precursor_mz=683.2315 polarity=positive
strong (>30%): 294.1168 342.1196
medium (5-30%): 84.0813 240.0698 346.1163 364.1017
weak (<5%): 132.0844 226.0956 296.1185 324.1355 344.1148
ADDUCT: [2M+H]+
FORMULA: C16H23NO3S2
PRECURSOR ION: C32H47N2O6S4+
FRAGMENTS: 342.1196 C16H24NO3S2+, 294.1168 C15H20NO3S+, 240.0698 C11H14NO3S+, 84.0813 C5H10N+
SMILES: CCS(=O)(=O)c1cccc(CC(=O)N2CCCC2CSC)c1
INSTRUMENT: Bruker timsTOF Pro 2
COLLISION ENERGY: 40 eV
CCS: 239.4
